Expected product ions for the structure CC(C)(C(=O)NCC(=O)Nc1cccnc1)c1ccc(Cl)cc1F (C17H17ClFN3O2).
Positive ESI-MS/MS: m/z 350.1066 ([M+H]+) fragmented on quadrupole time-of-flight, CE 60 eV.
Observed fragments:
Dominant (>30%): [143.0062]
Intermediate (5-30%): [95.0608 [C5H7N2+] / 107.0611 / 171.0376 [C9H9ClF+]]
Minor (<5%): [107.0299]
